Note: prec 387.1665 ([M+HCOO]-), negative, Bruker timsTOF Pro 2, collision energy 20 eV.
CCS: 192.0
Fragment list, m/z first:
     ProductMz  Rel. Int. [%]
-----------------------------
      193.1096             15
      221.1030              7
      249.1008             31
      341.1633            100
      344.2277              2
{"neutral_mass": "342.1692", "candidate_formulas": "C18H30O2S2 (-1.2 ppm), C18H22N4O3 (-2.6 ppm), C9H27N8O2PS (-9.4 ppm); 50 CHNOPSFCl formulas within 10 ppm", "formula": "C18H22N4O3", "fragments": "341.1633 C18H21N4O3-, 249.1008 C11H13N4O3-, 193.1096 C9H13N4O-", "smiles": "C(OCC(=O)N1CC(C(N)=O)C(c2cnn(C)c2)C1)c1ccccc1"}
